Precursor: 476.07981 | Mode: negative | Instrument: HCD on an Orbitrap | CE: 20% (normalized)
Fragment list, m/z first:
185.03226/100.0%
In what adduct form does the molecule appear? [M+HCOO]-
What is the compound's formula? C17H11F6N5O2
Elucidated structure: O=C(NCc1ccc(OC(F)(F)F)cc1)c1nnn(-c2ccc(C(F)(F)F)cc2)n1
